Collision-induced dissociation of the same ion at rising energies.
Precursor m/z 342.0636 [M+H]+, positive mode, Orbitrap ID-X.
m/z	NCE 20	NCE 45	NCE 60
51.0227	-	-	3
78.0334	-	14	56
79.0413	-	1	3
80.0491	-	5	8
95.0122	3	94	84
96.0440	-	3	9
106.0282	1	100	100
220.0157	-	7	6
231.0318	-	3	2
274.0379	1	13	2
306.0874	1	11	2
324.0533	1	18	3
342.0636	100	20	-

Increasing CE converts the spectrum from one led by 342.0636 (C17H13ClN3O3+) to one led by 106.0282 (C6H4NO+).
Best-fit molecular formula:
C17H12ClN3O3
SMILES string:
O=C(Nc1ccc(NC(=O)c2ccco2)c(Cl)c1)c1cccnc1
Name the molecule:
N-[3-chloro-4-(2-furoylamino)phenyl]nicotinamide
